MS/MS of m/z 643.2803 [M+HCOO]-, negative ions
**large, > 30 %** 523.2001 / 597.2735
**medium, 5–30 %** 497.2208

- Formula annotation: C31H42N4O6S
- Write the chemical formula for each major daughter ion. 597.2735 C31H41N4O6S-
- Tentative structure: CN(C(=O)OC(C)(C)C)C(C)C(=O)NC(C(=O)N1CCCC1c1nc(C(=O)c2cccc(O)c2)cs1)C1CCCCC1
- Assigned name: cIAP1 ligand 1
- Which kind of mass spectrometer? Orbitrap ID-X
- CE: 20% (normalized)
